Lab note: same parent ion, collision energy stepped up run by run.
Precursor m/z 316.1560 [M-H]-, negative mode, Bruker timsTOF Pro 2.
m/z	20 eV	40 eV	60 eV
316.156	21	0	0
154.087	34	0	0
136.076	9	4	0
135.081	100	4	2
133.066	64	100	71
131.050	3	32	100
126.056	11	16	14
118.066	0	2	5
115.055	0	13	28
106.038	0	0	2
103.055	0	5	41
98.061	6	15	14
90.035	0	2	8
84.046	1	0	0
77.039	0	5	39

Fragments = 154.087 C8H12NO2-, 135.081 C9H11O-, 133.066 C9H9O-, 126.056 C6H8NO2-, 115.055 C9H7-, 103.055 C8H7-, 98.061 C5H8NO-, 77.039 C6H5-
Formula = C18H23NO4
Smiles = O=C(O)C1(C(=O)N2CCC(OCCCc3ccccc3)C2)CC1
